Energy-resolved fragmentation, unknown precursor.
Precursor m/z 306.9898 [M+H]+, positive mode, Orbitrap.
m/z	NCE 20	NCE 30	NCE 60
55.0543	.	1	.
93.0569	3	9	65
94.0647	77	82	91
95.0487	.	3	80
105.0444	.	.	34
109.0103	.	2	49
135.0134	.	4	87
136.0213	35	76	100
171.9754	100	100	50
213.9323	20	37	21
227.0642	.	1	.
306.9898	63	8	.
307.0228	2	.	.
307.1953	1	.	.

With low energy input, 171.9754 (C6H7BrN+) is the prominent product ion; with high energy input, 136.0213 (C7H6NS+) is.
Determine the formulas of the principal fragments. 213.9323 C7H5BrNS+; 171.9754 C6H7BrN+; 136.0213 C7H6NS+; 135.0134 C7H5NS+; 94.0647 C6H8N+; 93.0569 C6H7N+
Based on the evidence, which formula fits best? C13H11BrN2S
Enter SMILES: S=C(Nc1ccccc1)Nc1ccccc1Br
